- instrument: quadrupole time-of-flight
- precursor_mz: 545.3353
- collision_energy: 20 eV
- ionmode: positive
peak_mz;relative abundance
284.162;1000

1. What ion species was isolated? [2M+Na]+
2. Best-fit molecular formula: C16H23NO2
